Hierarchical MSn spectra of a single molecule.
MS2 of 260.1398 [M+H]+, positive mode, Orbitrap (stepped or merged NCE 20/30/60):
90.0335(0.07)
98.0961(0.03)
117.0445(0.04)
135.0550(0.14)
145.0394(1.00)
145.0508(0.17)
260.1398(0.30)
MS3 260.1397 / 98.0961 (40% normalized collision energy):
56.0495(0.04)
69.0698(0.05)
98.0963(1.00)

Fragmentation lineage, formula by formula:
C14H18N3O2+, minus C8H6N2O2 gives C6H12N+
Predicted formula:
C14H17N3O2
Substance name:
methanone,[4-(hydroxymethyl)-1-piperidinyl]-1h-indazol-5-yl-
Annotation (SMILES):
C(=O)(c1ccc2[nH]ncc2c1)N1CCC(CO)CC1
